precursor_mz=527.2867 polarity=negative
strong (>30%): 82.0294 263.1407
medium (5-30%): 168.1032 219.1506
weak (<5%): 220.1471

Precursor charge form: [2M-H]-
Predicted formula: C14H20N2O3
Notes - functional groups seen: carboxylic acid; tertiary amine; pyrrolidine
2D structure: Cc1cc(CN2C(C(=O)O)CC3CCCCC32)no1
MS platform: Bruker timsTOF Pro 2
Which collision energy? 40 eV
Collision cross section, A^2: 222.7
